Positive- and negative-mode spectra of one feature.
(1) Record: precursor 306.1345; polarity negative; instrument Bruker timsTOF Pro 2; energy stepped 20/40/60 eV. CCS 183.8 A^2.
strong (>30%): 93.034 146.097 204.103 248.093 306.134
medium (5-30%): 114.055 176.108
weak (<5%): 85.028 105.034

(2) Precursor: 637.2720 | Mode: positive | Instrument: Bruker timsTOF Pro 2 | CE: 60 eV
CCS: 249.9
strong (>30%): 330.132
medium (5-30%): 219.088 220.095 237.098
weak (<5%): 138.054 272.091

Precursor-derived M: 307.1418 from 306.1345 as [M-H]-; 307.1414 from 637.2720 as [2M+Na]+.
1. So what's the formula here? C16H21NO5
2. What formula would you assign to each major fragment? from the [M-H]- precursor, 248.093 C13H14NO4-, 204.103 C12H14NO2-, 146.097 C10H12N-, 114.055 C5H8NO2-, 93.034 C6H5O-
3. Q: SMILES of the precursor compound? CC1(C(=O)O)CN(C(=O)C(Oc2ccccc2)C(C)(C)O)C1
4. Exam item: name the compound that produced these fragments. 1-(3-hydroxy-3-methyl-2-phenoxybutanoyl)-3-methylazetidine-3-carboxylic acid
